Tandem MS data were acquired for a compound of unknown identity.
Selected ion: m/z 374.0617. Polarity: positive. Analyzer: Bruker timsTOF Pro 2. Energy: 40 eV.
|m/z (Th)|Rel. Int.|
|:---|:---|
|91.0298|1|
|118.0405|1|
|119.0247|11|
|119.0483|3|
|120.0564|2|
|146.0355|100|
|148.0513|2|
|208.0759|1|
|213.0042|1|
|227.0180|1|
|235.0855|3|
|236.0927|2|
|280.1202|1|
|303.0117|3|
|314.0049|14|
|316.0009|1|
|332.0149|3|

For [M+H]+ the neutral molecule weighs 374.0617 - 1.0073 = 373.0544.
Elemental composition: C16H16BrN5O, +1.6 ppm, RDBE 11.
Reading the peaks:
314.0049 C13H9BrN5+, loss of C3H8O
146.0355 C7H4N3O+, loss of C9H13BrN2
Putative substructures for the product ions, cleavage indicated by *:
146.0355 *C(=O)c1ccc2nncn2c1
Record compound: N-{5-bromo-2-[(propan-2-yl)amino]phenyl}-[1,2,4]triazolo[4,3-a]pyridine-6-carboxamide [C16H16BrN5O] CC(C)Nc1ccc(Br)cc1NC(=O)c1ccc2nncn2c1
